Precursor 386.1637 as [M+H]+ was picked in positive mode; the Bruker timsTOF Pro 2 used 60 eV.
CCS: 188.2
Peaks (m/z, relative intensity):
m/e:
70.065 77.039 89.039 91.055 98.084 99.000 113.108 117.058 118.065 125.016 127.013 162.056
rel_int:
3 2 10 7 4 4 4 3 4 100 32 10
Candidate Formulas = C21H24ClN3O2 (+1.9 ppm), C15H25F2NO8 (+4.2 ppm), C16H22ClF2N7 (-7.5 ppm), C14H29ClN3O5P (+8.0 ppm), C19H23ClF3N3 (+8.2 ppm); 84 CHNOPSFCl formulas within 10 ppm
Formula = C21H24ClN3O2
Precursor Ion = C21H25ClN3O2+
Fragments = 162.056 C9H8NO2+, 125.016 C7H6Cl+, 118.065 C8H8N+, 117.058 C8H7N+, 113.108 C6H13N2+, 98.084 C5H10N2+, 91.055 C7H7+, 89.039 C7H5+
Groups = tertiary amine, benzene ring, aryl chloride
Name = 3-(2-{4-[(4-chlorophenyl)methyl]-1,4-diazepan-1-yl}ethyl)-2,3-dihydro-1,3-benzoxazol-2-one
Smiles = c1cc(CN2CCCN(CCn3c(=O)oc4ccccc43)CC2)ccc1Cl
